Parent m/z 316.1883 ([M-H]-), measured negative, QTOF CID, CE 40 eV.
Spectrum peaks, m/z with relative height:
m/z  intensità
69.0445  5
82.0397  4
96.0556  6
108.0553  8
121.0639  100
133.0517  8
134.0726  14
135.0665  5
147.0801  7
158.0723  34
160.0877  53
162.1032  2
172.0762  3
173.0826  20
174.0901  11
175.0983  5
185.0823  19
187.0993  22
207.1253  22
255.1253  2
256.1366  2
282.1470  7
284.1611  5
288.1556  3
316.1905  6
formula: C15H23N7O
smiles: CCn1ncnc1CN1CC(OC)CC1c1nc(C2CC2)n[nH]1
